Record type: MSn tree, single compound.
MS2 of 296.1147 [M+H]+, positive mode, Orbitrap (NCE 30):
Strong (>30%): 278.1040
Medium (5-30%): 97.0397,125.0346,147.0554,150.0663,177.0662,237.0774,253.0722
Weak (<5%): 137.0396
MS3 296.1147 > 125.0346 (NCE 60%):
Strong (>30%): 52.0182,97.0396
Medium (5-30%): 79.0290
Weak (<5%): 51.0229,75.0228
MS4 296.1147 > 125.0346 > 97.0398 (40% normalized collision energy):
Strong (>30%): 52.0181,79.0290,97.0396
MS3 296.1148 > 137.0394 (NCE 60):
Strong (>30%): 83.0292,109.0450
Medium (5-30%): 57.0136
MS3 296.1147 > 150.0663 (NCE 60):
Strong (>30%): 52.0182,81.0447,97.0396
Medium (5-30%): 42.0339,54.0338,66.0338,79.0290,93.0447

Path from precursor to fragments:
C15H14N5O2+ -(C8H6N2O)-> C7H8N3O+
1. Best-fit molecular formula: C15H13N5O2
2. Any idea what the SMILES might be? CN(Cc1nc(=O)c2ccccc2[nH]1)C(=O)c1cnccn1
